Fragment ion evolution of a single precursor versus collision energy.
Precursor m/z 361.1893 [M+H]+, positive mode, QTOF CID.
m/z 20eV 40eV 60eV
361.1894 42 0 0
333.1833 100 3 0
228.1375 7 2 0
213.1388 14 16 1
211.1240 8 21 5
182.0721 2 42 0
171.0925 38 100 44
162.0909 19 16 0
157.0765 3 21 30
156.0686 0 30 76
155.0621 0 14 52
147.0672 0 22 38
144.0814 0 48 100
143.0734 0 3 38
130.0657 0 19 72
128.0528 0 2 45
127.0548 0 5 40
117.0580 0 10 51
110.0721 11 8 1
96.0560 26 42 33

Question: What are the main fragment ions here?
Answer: 213.1388 C14H17N2+; 211.1240 C14H15N2+; 182.0721 C11H8N3+; 171.0925 C11H11N2+; 157.0765 C10H9N2+; 156.0686 C10H8N2+; 155.0621 C10H7N2+; 130.0657 C9H8N+
Question: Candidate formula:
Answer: C19H20N8
Question: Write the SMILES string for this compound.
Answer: CC1(C)Cc2c(cnn2-c2ccccc2)CN(c2nccn3nnnc23)C1
